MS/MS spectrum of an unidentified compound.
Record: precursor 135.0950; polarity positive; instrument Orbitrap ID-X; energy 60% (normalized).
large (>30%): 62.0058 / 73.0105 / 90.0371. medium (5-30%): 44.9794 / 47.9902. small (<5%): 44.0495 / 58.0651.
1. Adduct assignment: [M+H]+
2. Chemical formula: C5H14N2S
3. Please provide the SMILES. NCCCNCCS
